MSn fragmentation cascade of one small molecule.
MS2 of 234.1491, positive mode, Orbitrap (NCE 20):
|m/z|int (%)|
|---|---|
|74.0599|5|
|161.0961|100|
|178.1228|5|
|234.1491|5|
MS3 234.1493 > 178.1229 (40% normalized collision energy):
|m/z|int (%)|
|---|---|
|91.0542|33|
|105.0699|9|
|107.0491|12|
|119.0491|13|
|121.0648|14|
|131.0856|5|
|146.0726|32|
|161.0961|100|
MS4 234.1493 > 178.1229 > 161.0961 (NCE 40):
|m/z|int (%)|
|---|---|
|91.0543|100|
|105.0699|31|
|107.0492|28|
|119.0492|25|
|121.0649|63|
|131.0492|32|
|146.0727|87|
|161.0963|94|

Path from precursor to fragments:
C14H20NO2+ -(C3H4O)-> C11H16NO+ -(H3N)-> C11H13O+
{"adduct": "[M+H]+", "formula": "C14H19NO2", "class": "Benzenoids / Tetralins", "name": "8-M-PDOT", "smiles": "CCC(=O)NC1CCc2cccc(OC)c2C1"}
